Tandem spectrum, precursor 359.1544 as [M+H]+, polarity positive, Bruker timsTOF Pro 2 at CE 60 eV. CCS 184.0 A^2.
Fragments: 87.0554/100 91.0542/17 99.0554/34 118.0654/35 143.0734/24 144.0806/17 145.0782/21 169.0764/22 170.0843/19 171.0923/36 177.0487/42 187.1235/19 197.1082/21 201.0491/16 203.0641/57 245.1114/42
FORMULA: C18H22N4O2S
SMILES: CC(Sc1nccn1-c1ccccc1C(C)C)C(=O)N1CCNC1=O
